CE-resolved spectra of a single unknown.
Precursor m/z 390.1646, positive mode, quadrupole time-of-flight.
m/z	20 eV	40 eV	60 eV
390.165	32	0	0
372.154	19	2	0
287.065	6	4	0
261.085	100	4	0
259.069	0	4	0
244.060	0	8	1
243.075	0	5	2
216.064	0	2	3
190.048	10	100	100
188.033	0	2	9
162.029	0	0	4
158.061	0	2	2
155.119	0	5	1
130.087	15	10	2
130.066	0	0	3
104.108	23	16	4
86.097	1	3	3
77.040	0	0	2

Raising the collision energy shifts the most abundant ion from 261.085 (C11H12F3N2O2+) to 190.048 (C8H7F3NO+).
Adduct	[M+H]+
Formula	C17H22F3N3O4
Smiles	CCC(CO)N(C)C(=O)NC1CCN(c2cccc(OC(F)(F)F)c2)C1=O
Name	3-(1-hydroxybutan-2-yl)-3-methyl-1-{2-oxo-1-[3-(trifluoromethoxy)phenyl]pyrrolidin-3-yl}urea
